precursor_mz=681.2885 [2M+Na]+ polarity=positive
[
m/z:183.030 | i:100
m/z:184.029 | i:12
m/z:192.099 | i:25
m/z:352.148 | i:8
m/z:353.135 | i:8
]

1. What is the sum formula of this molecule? C16H19N5O3
2. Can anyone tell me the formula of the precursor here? C32H38N10NaO6+
3. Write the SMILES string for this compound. COCCN(Cc1ccc(C)o1)C(=O)Nc1nnc2ccccn12
4. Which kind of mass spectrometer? Bruker timsTOF Pro 2
5. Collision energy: 60 eV
6. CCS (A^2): 265.1
